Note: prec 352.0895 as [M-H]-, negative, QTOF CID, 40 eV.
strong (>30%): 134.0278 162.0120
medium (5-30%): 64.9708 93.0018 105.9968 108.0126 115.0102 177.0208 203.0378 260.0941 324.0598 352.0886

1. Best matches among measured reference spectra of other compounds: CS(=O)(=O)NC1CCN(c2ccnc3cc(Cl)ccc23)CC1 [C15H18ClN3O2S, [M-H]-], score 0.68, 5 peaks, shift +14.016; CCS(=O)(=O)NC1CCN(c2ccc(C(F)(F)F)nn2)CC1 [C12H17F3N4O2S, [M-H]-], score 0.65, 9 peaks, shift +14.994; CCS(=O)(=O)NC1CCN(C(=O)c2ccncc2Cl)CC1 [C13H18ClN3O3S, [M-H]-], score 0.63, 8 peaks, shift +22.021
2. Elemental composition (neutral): C16H20ClN3O2S
3. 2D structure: Clc1ccc2c(N3CCC(NS(=O)(=O)CC)CC3)ccnc2c1
